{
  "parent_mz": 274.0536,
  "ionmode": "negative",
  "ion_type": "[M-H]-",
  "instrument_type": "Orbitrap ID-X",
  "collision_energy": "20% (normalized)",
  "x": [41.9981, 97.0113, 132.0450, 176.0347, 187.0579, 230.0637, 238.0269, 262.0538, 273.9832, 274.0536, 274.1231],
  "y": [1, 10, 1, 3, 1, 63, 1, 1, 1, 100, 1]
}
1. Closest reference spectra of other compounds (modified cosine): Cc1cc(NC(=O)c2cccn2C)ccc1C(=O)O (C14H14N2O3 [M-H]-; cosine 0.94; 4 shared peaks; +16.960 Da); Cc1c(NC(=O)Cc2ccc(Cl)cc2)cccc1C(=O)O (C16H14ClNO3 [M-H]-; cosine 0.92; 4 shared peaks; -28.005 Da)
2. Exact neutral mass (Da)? 275.0616
3. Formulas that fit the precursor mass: C9H20Cl2NO2P (0.0 ppm), C15H6FN5 (+0.6 ppm), C9H13F4NO2S (+2.1 ppm), C14H13NO3S (-2.7 ppm), C6H15ClFN5O2S (-3.7 ppm); 15 CHNOPSFCl formulas within 5 ppm
4. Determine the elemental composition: C14H13NO3S
5. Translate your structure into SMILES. Cc1cc(NC(=O)c2cscc2C)ccc1C(=O)O
